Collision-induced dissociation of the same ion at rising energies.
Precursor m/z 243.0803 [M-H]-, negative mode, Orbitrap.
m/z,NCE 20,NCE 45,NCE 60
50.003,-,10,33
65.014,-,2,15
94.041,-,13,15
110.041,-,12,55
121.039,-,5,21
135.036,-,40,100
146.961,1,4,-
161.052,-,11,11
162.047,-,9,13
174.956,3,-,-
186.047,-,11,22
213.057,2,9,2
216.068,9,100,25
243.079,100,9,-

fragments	110.041 C6H5FN-
formula	C11H9FN6
smiles	n1cnc2n[nH]c(Nc3ccc(F)cc3)c2c1N
